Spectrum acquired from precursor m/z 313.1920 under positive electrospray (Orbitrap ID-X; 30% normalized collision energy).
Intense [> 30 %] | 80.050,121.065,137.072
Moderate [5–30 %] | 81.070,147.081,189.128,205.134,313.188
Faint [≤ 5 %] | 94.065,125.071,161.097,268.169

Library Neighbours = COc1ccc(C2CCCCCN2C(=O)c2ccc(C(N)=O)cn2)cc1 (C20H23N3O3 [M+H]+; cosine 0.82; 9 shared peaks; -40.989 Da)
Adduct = [M+H]+
Neutral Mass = 312.1838
Candidate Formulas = C14H27F3N2S (+0.1 ppm), C13H30Cl2N4 (-0.1 ppm), C18H29ClO2 (-2.8 ppm), C19H24N2O2 (+3.0 ppm), C9H22F2N8O2 (+4.3 ppm); 13 CHNOPSFCl formulas within 5 ppm
Formula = C19H24N2O2
Fragments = 205.134 C12H17N2O+; 189.128 C13H17O+; 147.081 C10H11O+; 137.072 C7H9N2O+; 125.071 C6H9N2O+; 121.065 C8H9O+; 81.070 C6H9+; 80.050 C5H6N+
Smiles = COc1ccc(C2CCCCN(C(=O)Cn3cccc3)C2)cc1
